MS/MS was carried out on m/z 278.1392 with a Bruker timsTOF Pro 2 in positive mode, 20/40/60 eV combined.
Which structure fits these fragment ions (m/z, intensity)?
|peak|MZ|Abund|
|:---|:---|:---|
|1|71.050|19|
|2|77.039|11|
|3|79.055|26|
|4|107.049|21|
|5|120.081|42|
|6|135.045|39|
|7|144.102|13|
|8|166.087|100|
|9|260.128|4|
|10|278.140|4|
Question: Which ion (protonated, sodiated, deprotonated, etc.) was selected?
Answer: [M+H]+
Question: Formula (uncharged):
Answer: C15H19NO4
Question: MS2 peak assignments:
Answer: 166.087 C9H12NO2+; 135.045 C8H7O2+; 120.081 C8H10N+; 107.049 C7H7O+; 79.055 C6H7+
Question: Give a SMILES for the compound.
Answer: CN(C(=O)CC1CCCO1)C(C(=O)O)c1ccccc1
Question: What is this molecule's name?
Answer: 2-[N-methyl-2-(oxolan-2-yl)acetamido]-2-phenylacetic acid
